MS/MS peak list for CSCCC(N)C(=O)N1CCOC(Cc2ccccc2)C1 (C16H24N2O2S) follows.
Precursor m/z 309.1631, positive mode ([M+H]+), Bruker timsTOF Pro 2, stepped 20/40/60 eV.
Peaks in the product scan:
[74.0602,55]
[91.0544,437]
[104.0531,822]
[117.0702,133]
[178.1231,1000]
[261.1599,238]
[309.1640,241]
Collision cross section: 170.5
